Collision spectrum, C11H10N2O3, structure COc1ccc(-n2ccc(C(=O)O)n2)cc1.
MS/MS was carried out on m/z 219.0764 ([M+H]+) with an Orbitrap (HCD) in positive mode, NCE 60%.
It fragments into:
158.0474 803
157.0396 103
142.0525 619
130.0524 999
129.0446 250
114.0337 110
103.0414 166
91.0540 88
